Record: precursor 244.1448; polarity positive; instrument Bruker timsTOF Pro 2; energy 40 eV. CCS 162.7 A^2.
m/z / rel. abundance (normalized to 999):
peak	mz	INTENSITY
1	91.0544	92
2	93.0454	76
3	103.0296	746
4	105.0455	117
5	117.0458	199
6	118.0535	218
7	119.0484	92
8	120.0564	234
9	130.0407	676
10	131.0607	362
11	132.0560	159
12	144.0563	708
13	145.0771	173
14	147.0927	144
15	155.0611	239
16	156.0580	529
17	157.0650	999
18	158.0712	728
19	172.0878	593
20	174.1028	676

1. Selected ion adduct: [M+H]+
2. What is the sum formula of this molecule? C14H17N3O
3. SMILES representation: CC1(C)C(Nc2ccc(C#N)nc2)C2CCOC21
